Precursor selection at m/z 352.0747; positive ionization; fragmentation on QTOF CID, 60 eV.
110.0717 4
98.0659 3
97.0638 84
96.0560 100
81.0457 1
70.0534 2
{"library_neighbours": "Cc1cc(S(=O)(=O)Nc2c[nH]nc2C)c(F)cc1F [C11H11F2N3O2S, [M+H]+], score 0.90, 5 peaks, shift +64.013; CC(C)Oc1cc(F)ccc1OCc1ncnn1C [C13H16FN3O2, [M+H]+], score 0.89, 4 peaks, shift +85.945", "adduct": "[M+H]+", "neutral_mass": "351.0665", "candidate_formulas": "C15H17ClF3NOS (+0.8 ppm), C13H13F4N3O2S (+2.7 ppm), C15H15Cl2N5O (+5.9 ppm), C8H16F3N5O3S2 (+7.9 ppm); 112 CHNOPSFCl formulas within 10 ppm", "formula": "C13H13F4N3O2S", "precursor_ion": "C13H14F4N3O2S+", "fragments": "110.0717 C5H8N3+, 96.0560 C4H6N3+", "smiles": "CCn1ncc(C)c1NS(=O)(=O)c1ccc(C(F)(F)F)cc1F"}
